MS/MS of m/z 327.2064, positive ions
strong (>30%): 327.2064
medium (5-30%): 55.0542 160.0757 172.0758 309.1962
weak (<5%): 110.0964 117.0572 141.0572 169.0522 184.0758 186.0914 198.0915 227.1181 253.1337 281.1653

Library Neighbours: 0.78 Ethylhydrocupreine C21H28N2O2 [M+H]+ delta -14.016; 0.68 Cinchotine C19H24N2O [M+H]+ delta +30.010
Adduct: [M+H]+
Neutral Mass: 326.1994
Formula: C20H26N2O2
Precursor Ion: C20H27N2O2+
Fragments: 309.1962 C20H25N2O+, 160.0757 C10H10NO+, 55.0542 C4H7+
Rdbe: 9
Class: Alkaloids and derivatives > Cinchona alkaloids
Np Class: Alkaloids; Tryptophan alkaloids
Groups: alcohol; methoxy; tertiary amine; benzene ring; pyridine; piperidine
Name: Hydroquinine
Smiles: CCC1CN2CCC1CC2C(O)c1ccnc2ccc(OC)cc12
Instrument: Orbitrap ID-X, MSn scans merged into one pseudo-MS2
Collision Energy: NCE 20/40/45/60 merged
